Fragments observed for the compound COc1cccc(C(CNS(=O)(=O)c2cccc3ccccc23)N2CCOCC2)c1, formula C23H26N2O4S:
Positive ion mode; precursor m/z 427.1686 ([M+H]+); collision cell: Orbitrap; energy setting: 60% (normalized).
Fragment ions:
big peaks, above 30% of base peak: 155.060, 145.065 [C10H9O+]
mid-size peaks, 5-30%: 149.083 [C9H11NO+], 143.049 [C10H7O+], 134.060 [C8H8NO+], 127.054 [C10H7+], 88.075 [C4H10NO+]
small peaks, below 5%: 218.027 [C11H8NO2S+], 191.016 [C10H7O2S+], 148.075 [C9H10NO+], 133.052 [C8H7NO+], 118.065 [C8H8N+], 117.070 [C9H9+], 103.054 [C8H7+], 70.065 [C4H8N+]
